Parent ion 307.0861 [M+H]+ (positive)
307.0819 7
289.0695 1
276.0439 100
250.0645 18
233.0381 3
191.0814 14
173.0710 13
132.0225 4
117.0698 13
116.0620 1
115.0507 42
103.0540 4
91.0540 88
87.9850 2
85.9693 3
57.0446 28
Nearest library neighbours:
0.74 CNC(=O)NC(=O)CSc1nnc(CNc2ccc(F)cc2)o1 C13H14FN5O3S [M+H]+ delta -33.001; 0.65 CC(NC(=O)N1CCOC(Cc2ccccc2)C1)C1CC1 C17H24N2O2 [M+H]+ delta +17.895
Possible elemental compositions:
C11H8F2N8O (-0.3 ppm), C13H14N4O3S (+0.5 ppm), C10H15FN4O4S (-3.2 ppm), C11H19N2O4PS (-4.9 ppm); 35 CHNOPSFCl formulas within 5 ppm
Give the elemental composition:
C13H14N4O3S
Fragment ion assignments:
276.0439 C12H10N3O3S+, 250.0645 C11H12N3O2S+, 233.0381 C11H9N2O2S+, 132.0225 C3H6N3OS+, 115.0507 C4H7N2O2+, 91.0540 C7H7+, 85.9693 C2NOS+, 57.0446 C2H5N2+
Diagnostic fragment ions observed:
91.0540 = benzyl/tropylium
Identify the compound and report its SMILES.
CNC(=O)NC(=O)CSc1nnc(Cc2ccccc2)o1
Instrument:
Orbitrap ID-X
CE:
NCE 15/20/60 merged
